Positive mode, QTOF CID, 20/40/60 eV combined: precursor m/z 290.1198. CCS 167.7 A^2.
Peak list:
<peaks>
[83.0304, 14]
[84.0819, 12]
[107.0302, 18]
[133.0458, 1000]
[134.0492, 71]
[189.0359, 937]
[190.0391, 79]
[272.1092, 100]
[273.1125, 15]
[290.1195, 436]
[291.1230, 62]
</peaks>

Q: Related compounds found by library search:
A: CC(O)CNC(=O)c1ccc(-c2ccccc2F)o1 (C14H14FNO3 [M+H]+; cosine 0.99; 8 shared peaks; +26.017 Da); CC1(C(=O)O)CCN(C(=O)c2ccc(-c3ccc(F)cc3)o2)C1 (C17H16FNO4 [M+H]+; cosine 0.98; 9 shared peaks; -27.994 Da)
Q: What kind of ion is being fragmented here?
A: [M+H]+
Q: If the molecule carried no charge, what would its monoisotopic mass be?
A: 289.1114
Q: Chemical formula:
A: C16H16FNO3
Q: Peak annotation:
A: 272.1092 C16H15FNO2+; 189.0359 C11H6FO2+; 133.0458 C9H6F+
Q: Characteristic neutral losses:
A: H2O (water) to 272.1092
Q: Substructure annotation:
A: amide, alcohol, benzene ring, piperidine, furan, aryl fluoride
Q: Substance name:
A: 1-[5-(4-fluorophenyl)furan-2-carbonyl]piperidin-4-ol
Q: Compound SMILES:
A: O=C(c1ccc(-c2ccc(F)cc2)o1)N1CCC(O)CC1
